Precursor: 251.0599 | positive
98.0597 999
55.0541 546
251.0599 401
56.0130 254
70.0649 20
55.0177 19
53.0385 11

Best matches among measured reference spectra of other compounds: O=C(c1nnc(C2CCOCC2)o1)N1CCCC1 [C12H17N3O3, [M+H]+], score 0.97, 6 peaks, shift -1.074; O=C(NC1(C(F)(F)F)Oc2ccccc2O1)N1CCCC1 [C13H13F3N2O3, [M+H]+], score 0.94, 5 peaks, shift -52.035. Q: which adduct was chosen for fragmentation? [M+H]+. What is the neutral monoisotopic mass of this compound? 250.0524. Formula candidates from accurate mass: C11H16Cl2O2 (-0.4 ppm), C10H10N4O2S (+0.7 ppm), C6H13ClF2N2O4 (-2.3 ppm), C7H11FN4O3S (-3.9 ppm); 13 CHNOPSFCl formulas within 5 ppm. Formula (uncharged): C10H10N4O2S. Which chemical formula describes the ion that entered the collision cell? C10H11N4O2S+. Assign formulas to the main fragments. 98.0597 C5H8NO+; 56.0130 C2H2NO+; 55.0541 C4H7+. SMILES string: O=C(c1nnc(-c2cscn2)o1)N1CCCC1. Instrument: Orbitrap ID-X, MSn scans merged into one pseudo-MS2. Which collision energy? stepped or merged NCE 20/30/40/60.
